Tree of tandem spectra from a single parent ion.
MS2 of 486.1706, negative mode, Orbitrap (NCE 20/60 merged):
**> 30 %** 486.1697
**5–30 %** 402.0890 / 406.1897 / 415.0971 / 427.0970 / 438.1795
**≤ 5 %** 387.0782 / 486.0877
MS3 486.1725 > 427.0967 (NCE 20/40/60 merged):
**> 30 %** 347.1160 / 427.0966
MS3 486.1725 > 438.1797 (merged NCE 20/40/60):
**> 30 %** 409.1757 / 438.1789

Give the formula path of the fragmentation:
C25H24N7O2S- -(C3H9N)-> C22H15N6O2S-
1. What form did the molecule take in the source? [M-H]-
2. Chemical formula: C25H25N7O2S
3. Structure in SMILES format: c12cc(-c3nc4ccc(N5CCN(C)CC5)cc4[nH]3)ccc1nc(-c1ccc(S(N)(=O)=O)cc1)[nH]2
4. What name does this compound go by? 4-(5-(4-Methylpiperazin-1-yl)-1H,1'H-[2,5'-bibenzo[d]imidazol]-2'-yl)benzenesulfonamide
